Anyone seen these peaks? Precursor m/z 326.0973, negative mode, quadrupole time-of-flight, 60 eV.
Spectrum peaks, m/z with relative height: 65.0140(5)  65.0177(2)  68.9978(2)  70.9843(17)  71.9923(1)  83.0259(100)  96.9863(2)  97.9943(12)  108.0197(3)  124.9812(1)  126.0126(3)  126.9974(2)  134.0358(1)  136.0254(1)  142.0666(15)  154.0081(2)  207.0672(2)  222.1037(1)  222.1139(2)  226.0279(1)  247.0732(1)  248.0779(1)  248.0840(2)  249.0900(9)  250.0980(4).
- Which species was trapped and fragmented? [M-H]-
- Uncharged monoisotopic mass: 327.1041
- Formula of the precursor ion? C17H16N3O2S-
- For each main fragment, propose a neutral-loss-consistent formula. 142.0666 C10H8N-; 97.9943 C3H2N2S-
- Identify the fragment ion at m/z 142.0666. C10H8N-
- What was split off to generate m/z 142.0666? C7H8N2O2S
- So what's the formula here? C17H17N3O2S
- rdbe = 11
- Which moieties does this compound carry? amide, benzene ring, thiazole
- What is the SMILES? C1CN(C(=O)c2csc(NC(C)=O)n2)CC=C1c1ccccc1
